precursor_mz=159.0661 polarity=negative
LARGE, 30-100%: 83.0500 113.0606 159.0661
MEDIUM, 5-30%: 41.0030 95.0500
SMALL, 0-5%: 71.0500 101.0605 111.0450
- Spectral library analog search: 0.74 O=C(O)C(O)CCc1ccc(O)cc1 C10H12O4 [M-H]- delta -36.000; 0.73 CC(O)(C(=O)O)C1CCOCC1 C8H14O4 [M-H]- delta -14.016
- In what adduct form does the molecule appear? [M-H]-
- What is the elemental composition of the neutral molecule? C7H12O4
- Major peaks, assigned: 113.0606 C6H9O2-, 101.0605 C5H9O2-, 95.0500 C6H7O-, 83.0500 C5H7O-, 41.0030 C2HO-
- Proposed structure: CC(O)(C(=O)O)C1CCOC1
- MS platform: Orbitrap ID-X, MSn scans merged into one pseudo-MS2
- Collision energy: stepped or merged NCE 20/30/40/60
